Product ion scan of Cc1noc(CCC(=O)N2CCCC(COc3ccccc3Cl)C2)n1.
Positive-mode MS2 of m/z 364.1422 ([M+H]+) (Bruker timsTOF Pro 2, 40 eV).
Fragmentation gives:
strong (>30%): 226.1000 139.0507 98.0969
medium (5-30%): 141.0105 111.0558 81.0705 68.0504
weak (<5%): 308.1061 152.1076 97.0286 84.0813 83.0249 82.0294 70.0661
CCS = 181.9
